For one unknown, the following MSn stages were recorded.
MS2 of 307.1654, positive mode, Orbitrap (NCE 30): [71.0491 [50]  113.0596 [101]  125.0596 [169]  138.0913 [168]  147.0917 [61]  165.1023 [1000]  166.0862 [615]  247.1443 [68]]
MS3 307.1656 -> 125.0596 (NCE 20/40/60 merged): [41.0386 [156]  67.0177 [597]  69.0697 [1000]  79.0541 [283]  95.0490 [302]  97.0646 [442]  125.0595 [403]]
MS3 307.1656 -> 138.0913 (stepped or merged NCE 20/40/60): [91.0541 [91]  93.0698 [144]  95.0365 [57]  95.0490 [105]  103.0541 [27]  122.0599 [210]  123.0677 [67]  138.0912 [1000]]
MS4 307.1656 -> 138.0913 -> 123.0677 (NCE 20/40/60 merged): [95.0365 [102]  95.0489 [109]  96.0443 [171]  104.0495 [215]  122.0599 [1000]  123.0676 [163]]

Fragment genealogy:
C16H23N2O4+ -(C9H14N2O2)-> C7H9O2+
Q: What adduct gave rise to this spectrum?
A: [M+H]+
Q: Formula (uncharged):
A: C16H22N2O4
Q: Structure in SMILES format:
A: CC(C)c1ccc(C(=O)NC2(CC(=O)O)CCOCC2)nc1
